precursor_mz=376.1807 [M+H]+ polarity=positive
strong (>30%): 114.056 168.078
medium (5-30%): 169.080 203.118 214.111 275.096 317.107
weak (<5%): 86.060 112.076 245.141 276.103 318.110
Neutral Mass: 375.1729
Formula: C18H25N5O2S
Smiles: CCCNC(=O)CSc1nnc(N2CCOCC2)n1-c1ccc(C)cc1
Instrument: Bruker timsTOF Pro 2
Collision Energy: 40 eV
Ccs: 195.4
